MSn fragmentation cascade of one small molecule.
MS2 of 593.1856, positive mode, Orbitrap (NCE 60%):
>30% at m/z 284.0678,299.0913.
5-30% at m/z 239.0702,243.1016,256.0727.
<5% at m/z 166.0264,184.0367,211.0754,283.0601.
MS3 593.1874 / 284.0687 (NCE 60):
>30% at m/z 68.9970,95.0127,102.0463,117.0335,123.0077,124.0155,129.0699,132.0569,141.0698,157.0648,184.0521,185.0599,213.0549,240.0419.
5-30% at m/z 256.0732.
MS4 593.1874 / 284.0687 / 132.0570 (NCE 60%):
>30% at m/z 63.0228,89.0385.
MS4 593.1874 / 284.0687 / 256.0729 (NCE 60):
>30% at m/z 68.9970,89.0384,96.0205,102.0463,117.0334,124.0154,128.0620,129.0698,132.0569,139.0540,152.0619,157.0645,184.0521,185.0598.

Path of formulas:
C28H33O14+, minus C12H21O9 gives C16H12O5+, minus C7H4O4 gives C9H8O+
C28H33O14+, minus C12H21O9 gives C16H12O5+, minus CO gives C15H12O4+
ADDUCT	[M+H]+
FORMULA	C28H32O14
SMILES	COc1ccc(-c2coc3cc(OC4OC(COC5OCC(O)(CO)C5O)C(O)C(O)C4O)c(OC)cc3c2=O)cc1
